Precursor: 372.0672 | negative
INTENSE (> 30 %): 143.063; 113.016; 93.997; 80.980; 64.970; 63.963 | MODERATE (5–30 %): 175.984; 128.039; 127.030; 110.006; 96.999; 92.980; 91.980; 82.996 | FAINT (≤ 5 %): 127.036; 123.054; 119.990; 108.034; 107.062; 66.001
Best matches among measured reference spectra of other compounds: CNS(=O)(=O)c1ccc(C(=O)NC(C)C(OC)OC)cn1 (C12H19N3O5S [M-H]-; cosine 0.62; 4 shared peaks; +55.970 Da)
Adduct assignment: [M-H]-
Neutral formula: C12H18F3N3O3S2
Note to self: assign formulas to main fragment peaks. 175.984 C5H6NO2S2-; 143.063 C6H8FN2O-; 93.997 CH4NO2S-; 92.980 C5HS-; 82.996 C4H3S-; 80.980 C4HS-; 64.970 HO2S-; 63.963 O2S-
Structural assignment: CC(C(=O)NCc1ccc(S(=O)(=O)NC)s1)N(C)CC(F)(F)F
Instrument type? Bruker timsTOF Pro 2
Collision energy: 60 eV
CCS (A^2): 178.8
